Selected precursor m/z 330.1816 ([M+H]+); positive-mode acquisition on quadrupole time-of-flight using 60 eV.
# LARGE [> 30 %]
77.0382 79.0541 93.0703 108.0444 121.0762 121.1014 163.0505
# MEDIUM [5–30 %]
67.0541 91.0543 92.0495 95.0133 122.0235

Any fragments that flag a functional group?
77.0382 = phenyl
Formula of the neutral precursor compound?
C18H23N3O3
Determine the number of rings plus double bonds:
9
Give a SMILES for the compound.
Cn1c(=O)oc2ccc(NC(=O)C3CC4CCCC(C3)C4N)cc21
